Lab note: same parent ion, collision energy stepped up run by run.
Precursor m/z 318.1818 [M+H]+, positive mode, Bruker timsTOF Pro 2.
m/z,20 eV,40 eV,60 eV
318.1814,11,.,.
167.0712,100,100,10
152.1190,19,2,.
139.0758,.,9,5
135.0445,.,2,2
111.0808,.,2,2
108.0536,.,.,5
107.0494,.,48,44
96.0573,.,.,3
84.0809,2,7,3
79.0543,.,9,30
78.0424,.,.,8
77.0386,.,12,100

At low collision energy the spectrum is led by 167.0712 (C9H11O3+); at high energy, 77.0386 (C6H5+) takes over.
1. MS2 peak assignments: 167.0712 C9H11O3+, 152.1190 C8H14N3+, 107.0494 C7H7O+, 79.0543 C6H7+, 77.0386 C6H5+
2. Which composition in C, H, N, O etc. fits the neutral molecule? C17H23N3O3
3. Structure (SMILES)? COC(=O)c1oc(C(C)N2CCC(n3cccn3)CC2)cc1C
